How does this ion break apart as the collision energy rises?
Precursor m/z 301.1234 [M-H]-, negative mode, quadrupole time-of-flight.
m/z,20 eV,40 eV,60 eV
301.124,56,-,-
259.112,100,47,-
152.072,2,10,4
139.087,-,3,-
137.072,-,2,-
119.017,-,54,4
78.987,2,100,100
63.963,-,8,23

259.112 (C11H19N2O3S-) rules the low-energy spectrum, and 78.987 (CH3O2S-) rules the high-energy one.
{"formula": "C13H22N2O4S", "smiles": "CC(=O)N1CCCCC1C(=O)NCC1(S(C)(=O)=O)CC1"}
